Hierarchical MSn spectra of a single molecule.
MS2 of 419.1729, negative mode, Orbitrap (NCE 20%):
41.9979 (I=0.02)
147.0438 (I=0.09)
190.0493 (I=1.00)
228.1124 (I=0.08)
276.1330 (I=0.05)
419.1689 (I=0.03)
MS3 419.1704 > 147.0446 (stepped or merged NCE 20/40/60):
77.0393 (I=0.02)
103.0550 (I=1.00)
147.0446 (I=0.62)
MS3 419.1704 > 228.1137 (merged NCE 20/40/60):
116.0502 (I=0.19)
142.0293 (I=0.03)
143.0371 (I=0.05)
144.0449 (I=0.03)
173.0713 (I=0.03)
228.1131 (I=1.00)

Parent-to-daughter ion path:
C23H23N4O4- -(C14H16N4O2)-> C9H7O2-
C23H23N4O4- -(C10H9NO3)-> C13H14N3O-
Adduct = [M-H]-
Formula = C23H24N4O4
Smiles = O=C(O)C(Cc1ccccc1)NC(=O)N1CCN(C(=O)c2c[nH]c3ccccc23)CC1
